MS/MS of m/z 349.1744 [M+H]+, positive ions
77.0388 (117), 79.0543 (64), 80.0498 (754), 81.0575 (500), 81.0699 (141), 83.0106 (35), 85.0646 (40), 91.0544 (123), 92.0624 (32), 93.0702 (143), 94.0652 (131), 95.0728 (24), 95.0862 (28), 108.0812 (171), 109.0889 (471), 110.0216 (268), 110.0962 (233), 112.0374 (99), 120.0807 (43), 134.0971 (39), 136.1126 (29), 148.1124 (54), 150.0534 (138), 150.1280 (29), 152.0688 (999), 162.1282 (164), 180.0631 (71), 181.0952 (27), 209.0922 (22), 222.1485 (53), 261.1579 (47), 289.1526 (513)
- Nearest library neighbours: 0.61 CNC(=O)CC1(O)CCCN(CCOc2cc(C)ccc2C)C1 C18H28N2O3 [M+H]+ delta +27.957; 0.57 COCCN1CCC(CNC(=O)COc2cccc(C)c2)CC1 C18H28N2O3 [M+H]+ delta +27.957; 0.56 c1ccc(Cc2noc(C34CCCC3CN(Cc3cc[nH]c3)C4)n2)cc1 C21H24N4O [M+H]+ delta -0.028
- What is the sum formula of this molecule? C16H23F3N2O3
- Label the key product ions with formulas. 289.1526 C14H20F3N2O+, 152.0688 C6H9F3N+, 109.0889 C7H11N+, 81.0575 C5H7N+, 80.0498 C5H6N+
- Annotated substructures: ester; lactam; methoxy; tertiary amine; pyrrolidine; trifluoromethyl
- Proposed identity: methyl 2-[2-oxo-1-(2,2,2-trifluoroethyl)piperidin-3-yl]-octahydrocyclopenta[c]pyrrole-1-carboxylate
- Which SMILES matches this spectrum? COC(=O)C1C2CCCC2CN1C1CCCN(CC(F)(F)F)C1=O
- Which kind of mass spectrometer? Bruker timsTOF Pro 2
- Collision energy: 60 eV
- Collision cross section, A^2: 174.1
